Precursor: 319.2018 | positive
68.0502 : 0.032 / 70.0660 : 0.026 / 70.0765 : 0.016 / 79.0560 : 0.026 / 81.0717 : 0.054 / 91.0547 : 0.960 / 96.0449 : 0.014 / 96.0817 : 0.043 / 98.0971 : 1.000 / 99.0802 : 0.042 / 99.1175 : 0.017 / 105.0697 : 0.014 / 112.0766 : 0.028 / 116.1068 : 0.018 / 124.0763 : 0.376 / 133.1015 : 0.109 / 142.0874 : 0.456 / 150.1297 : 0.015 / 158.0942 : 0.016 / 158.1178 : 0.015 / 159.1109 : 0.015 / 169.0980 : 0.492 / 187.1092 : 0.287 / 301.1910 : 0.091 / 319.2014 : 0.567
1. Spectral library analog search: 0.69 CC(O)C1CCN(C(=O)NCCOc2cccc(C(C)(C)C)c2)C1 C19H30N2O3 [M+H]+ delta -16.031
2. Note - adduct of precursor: [M+H]+
3. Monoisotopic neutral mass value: 318.1943
4. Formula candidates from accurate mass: C18H26N2O3 (+0.6 ppm), C8H24F2N8O3 (+1.8 ppm), C11H23FN8O2 (+5.4 ppm); 16 CHNOPSFCl formulas within 10 ppm
5. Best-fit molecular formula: C18H26N2O3
6. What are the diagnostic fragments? 91.0547 = benzyl/tropylium
7. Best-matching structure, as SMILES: CC(CCc1ccccc1)NC(=O)C(=O)N1CCC(C(C)O)C1
8. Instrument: Bruker timsTOF Pro 2
9. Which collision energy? stepped 20/40/60 eV
10. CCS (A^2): 172.4
